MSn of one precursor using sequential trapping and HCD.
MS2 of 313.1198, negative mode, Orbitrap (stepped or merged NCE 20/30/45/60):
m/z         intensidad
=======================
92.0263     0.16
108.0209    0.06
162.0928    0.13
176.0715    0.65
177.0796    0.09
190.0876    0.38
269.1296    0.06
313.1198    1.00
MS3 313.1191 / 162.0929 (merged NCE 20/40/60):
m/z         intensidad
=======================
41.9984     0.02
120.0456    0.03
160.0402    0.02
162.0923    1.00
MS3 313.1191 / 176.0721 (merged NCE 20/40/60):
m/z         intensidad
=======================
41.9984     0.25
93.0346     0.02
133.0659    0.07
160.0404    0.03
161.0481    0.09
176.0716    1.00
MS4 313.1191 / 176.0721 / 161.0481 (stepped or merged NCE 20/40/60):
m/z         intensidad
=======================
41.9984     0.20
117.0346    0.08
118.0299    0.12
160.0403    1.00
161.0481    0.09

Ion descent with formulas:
C17H17N2O4-, minus C7H5NO3 gives C10H12NO-
C17H17N2O4-, minus C7H7NO2 gives C10H10NO2-, minus CH3 gives C9H7NO2-
{"adduct": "[M-H]-", "formula": "C17H18N2O4", "smiles": "CC(C)(NC(=O)c1cccc(OCc2cccnc2)c1)C(=O)O", "name": "2-methyl-2-({3-[(pyridin-3-yl)methoxy]phenyl}formamido)propanoic acid"}
